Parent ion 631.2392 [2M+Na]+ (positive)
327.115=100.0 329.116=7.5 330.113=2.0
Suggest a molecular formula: C16H20N2O2S. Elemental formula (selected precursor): C32H40N4NaO4S2+. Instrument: Bruker timsTOF Pro 2. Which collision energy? 40 eV. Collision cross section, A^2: 245.6.
